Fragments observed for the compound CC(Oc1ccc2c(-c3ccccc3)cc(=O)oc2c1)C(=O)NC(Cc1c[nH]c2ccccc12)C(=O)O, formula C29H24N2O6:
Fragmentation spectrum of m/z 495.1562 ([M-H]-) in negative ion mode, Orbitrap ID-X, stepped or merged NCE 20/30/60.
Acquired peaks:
**intense (> 30 %)** 237.0545 [C15H9O3-]
**moderate (5–30 %)** 193.0644 [C14H9O-]
**faint (≤ 5 %)** 209.0593 [C14H9O2-]
